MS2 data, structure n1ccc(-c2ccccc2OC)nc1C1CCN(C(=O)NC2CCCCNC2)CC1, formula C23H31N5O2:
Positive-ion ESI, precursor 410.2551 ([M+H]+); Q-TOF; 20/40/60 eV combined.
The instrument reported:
- 30-100%: 270.1605 [C16H20N3O+]
- 5-30%: 98.0972 [C6H12N+],141.1029 [C7H13N2O+],237.1022 [C15H13N2O+],238.1109,253.1339 [C16H17N2O+],268.1454 [C16H18N3O+],410.2553 [C23H32N5O2+]
- 0-5%: 210.1158 [C14H14N2+],227.1185 [C14H15N2O+],296.1402 [C17H18N3O2+]
Collision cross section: 194.9
